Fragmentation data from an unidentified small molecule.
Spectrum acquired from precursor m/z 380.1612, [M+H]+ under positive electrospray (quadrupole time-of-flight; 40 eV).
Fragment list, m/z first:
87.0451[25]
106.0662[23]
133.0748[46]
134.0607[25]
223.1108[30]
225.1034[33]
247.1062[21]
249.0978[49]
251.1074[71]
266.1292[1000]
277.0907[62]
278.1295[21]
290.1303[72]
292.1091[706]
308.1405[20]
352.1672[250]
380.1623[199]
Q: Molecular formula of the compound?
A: C21H21N3O4
Q: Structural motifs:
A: amide; methoxy; benzene ring; pyrazole
Q: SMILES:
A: COc1cccc(-c2cc(NC(=O)C3COCCO3)n(-c3ccccc3)n2)c1
